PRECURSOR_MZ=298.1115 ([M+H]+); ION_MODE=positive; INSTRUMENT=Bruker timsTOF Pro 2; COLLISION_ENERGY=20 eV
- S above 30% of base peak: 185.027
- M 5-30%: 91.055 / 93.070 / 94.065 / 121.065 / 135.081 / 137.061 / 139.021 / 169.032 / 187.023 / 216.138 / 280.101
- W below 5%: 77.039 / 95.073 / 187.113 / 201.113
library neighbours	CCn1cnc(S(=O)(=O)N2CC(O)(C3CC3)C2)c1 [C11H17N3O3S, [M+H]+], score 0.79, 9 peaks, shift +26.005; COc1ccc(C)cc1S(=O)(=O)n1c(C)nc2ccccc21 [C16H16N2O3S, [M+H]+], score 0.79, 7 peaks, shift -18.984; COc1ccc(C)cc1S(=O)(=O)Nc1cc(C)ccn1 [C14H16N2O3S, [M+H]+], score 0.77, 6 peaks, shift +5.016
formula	C14H19NO4S
fragments	185.027 C8H9O3S+, 169.032 C8H9O2S+, 93.070 C7H9+
groups	alcohol, methoxy, sulfonamide, benzene ring
smiles	COc1ccc(C)cc1S(=O)(=O)N1CC(O)(C2CC2)C1
